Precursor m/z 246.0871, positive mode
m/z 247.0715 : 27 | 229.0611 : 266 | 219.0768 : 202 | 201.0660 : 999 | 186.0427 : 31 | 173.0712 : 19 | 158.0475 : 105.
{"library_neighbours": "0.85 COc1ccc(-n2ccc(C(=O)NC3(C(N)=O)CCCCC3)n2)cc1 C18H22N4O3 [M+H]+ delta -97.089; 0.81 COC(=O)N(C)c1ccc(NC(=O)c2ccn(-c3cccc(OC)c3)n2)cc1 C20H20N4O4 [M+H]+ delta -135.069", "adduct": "[M+H]+", "formula": "C12H11N3O3", "neutral_losses": "H3N (ammonia) to 229.0611, CH3NO (formamide (or NH3 + CO)) to 201.0660", "name": "Dipyrimicin B", "smiles": "COc1cc(C(N)=O)nc(-c2ccccn2)c1O", "instrument": "Orbitrap ID-X", "collision_energy": "NCE 30%"}
